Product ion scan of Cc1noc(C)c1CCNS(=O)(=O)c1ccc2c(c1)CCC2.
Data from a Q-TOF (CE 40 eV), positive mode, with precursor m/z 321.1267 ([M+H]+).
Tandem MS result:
• 82.0656, 328 <C5H8N+>
• 91.0547, 137 <C7H7+>
• 115.0546, 384 <C9H7+>
• 117.0702, 1000 <C9H9+>
• 124.0760, 175 <C7H10NO+>
• 125.0747, 24
• 135.0807, 23
• 145.0765, 104
• 181.0318, 30 <C9H9O2S+>
